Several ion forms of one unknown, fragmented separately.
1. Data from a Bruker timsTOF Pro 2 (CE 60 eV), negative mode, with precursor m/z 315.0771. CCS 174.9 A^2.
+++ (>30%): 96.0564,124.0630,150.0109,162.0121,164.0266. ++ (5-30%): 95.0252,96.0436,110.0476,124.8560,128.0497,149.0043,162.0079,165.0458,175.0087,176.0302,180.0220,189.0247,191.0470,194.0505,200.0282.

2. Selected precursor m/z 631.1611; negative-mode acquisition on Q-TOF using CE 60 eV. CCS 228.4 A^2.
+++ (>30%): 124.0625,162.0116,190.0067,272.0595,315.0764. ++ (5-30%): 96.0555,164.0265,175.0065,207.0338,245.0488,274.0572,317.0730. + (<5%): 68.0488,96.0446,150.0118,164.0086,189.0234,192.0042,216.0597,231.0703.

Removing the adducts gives 316.0844 from 315.0771 as [M-H]-, 316.0842 from 631.1611 as [2M-H]-.
- What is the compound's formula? C14H13ClN6O
- Which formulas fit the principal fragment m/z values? from the [2M-H]- precursor, 315.0764 C14H12ClN6O-; 245.0488 C13H10ClN2O-; 190.0067 C10H5ClNO-; 162.0116 C9H5ClN-; 124.0625 C4H6N5-
- Suggested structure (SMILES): c1cc2c(CC(=O)NC3(c4nnn[nH]4)CC3)c[nH]c2cc1Cl
- What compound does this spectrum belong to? 2-(6-chloro-1H-indol-3-yl)-N-[1-(1H-1,2,3,4-tetrazol-5-yl)cyclopropyl]acetamide
